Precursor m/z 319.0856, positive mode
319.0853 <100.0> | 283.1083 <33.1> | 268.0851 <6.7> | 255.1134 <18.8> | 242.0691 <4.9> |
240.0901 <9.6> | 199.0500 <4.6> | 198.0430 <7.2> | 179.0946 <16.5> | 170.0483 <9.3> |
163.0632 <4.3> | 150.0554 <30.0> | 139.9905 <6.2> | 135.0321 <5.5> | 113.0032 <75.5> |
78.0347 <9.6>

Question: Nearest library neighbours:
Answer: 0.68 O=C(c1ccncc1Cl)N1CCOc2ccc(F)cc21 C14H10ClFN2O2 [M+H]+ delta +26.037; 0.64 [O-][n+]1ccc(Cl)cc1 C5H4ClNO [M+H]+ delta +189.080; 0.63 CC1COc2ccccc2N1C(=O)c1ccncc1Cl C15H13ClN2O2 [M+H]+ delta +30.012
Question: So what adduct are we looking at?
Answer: [M+H]+
Question: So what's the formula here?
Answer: C16H15ClN2O3
Question: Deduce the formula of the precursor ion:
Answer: C16H16ClN2O3+
Question: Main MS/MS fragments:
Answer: 283.1083 C16H15N2O3+; 255.1134 C15H15N2O2+; 150.0554 C8H8NO2+
Question: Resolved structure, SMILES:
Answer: COc1ccc2c(c1)N(C(=O)c1ccncc1Cl)CC(C)O2
Question: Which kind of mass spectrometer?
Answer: Bruker timsTOF Pro 2
Question: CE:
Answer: 20/40/60 eV combined
